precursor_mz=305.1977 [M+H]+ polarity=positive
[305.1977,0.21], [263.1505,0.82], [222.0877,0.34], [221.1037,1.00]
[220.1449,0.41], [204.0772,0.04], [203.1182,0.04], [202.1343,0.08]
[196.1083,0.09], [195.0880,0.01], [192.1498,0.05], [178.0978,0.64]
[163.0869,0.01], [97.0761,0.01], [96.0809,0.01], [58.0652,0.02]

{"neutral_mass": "304.1899", "candidate_formulas": "C9H24N10S (-0.6 ppm), C16H24N4O2 (+1.6 ppm), C15H29ClN2O2 (-4.4 ppm); 7 CHNOPSFCl formulas within 5 ppm", "formula": "C16H24N4O2", "precursor_ion": "C16H25N4O2+", "fragments": "263.1505 C13H19N4O2+; 221.1037 C10H13N4O2+; 204.0772 C10H10N3O2+", "neutral_losses": "C3H6 (propene) to 263.1505", "smiles": "CCCn1c(=O)c2[nH]c(C3CCCC3)nc2n(CCC)c1=O", "name": "1,3-dipropyl-8-cyclopentylxanthine [dpcpx]", "instrument": "Orbitrap ID-X", "collision_energy": "45% (normalized)"}
